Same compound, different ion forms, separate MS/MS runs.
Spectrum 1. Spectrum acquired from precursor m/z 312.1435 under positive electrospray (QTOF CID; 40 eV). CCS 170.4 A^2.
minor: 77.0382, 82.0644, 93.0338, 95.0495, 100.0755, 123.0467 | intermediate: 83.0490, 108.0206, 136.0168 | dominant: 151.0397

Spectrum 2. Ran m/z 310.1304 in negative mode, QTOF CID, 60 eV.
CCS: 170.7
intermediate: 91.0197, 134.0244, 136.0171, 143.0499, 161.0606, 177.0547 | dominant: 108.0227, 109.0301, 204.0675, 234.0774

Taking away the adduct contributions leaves 311.1362 from 312.1435 as [M+H]+, 311.1377 from 310.1304 as [M-H]-.
1. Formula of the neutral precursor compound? C15H21NO6
2. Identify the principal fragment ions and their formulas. from the [M+H]+ precursor, 151.0397 C8H7O3+; 108.0206 C6H4O2+; 93.0338 C6H5O+; 83.0490 C5H7O+; 82.0644 C5H8N+
3. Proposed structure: COc1cccc(C(=O)NCC2(OCCO)CCOC2)c1O
